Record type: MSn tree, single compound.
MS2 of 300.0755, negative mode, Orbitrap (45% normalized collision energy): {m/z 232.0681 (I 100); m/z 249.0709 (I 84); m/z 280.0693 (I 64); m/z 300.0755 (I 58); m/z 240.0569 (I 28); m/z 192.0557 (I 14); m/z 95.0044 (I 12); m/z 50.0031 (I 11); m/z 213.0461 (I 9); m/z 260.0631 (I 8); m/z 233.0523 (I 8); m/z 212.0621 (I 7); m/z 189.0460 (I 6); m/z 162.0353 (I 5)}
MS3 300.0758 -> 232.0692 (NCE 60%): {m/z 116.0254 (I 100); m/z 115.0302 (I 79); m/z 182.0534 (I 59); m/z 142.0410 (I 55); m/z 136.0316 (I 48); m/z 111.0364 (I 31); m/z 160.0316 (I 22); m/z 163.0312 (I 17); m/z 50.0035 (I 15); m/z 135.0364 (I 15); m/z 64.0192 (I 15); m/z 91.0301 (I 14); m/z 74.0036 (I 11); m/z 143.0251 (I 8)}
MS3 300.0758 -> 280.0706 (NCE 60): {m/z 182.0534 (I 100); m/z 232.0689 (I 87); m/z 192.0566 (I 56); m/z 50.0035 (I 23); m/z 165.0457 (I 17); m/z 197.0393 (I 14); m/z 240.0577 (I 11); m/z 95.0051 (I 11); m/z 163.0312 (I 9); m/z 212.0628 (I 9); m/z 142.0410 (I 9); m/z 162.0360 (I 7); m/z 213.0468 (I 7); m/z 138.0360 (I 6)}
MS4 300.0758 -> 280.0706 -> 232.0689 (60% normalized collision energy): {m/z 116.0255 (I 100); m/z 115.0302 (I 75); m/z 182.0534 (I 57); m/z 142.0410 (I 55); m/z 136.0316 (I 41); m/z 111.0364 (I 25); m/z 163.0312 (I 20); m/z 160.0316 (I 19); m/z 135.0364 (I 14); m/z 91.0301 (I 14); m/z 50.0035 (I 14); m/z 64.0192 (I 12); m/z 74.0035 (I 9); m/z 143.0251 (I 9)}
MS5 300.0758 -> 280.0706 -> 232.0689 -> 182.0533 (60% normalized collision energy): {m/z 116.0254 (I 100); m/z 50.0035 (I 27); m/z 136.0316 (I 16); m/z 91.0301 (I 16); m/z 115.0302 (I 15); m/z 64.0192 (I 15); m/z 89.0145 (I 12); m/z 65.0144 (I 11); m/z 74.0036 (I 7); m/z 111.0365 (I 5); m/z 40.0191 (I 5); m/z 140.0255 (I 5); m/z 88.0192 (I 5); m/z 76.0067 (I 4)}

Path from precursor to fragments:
C13H10F4N3O- -(CH2F2O)-> C12H8F2N3-
C13H10F4N3O- -(FH)-> C13H9F3N3O- -(CHFO)-> C12H8F2N3- -(C4H2)-> C8H6F2N3-
1. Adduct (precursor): [M-H]-
2. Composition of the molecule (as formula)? C13H11F4N3O
3. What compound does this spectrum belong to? N-[4-(difluoromethoxy)phenyl]-6-(difluoromethyl)-2-methylpyrimidin-4-amine
4. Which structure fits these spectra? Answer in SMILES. Cc1nc(Nc2ccc(OC(F)F)cc2)cc(C(F)F)n1
